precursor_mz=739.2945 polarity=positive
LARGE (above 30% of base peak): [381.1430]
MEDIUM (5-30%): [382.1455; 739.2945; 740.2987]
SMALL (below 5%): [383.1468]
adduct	[2M+Na]+
formula	C19H22N2O5
fragments	381.1430 C19H22N2NaO5+
instrument	Bruker timsTOF Pro 2
collision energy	20 eV
ccs	251.4
